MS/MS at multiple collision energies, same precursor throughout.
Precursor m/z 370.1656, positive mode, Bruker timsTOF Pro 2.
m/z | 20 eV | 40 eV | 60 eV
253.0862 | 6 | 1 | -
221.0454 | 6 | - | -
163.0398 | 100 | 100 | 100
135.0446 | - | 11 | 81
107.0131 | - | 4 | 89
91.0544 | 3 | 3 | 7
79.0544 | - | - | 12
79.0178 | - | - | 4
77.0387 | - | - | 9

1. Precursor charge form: [M+H]+
2. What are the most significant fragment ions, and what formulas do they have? 163.0398 C9H7O3+; 135.0446 C8H7O2+; 107.0131 C6H3O2+; 79.0544 C6H7+
3. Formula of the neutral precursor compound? C21H23NO5
4. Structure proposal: CC(C)N(Cc1ccccc1)C(=O)COC(=O)c1ccc2c(c1)OCCO2
